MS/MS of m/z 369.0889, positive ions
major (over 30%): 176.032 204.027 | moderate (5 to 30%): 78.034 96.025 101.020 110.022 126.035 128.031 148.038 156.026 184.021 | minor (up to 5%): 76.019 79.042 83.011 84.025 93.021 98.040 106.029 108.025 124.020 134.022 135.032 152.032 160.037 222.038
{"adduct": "[M+H]+", "neutral_mass": "368.0806", "candidate_formulas": "C10H15F2N6O5P (+1.8 ppm), C15H20F3O3PS (-1.8 ppm), C17H15F3N2O2S (+2.7 ppm), C10H23F2N2O4PS2 (+3.1 ppm), C22H18ClFS (+3.9 ppm); 159 CHNOPSFCl formulas within 10 ppm", "formula": "C17H15F3N2O2S", "smiles": "c1cc(C(=O)N2CC(C)Sc3ccccc32)c(=O)n(CC(F)(F)F)c1", "instrument": "Bruker timsTOF Pro 2", "collision_energy": "60 eV", "ccs": "176.3"}
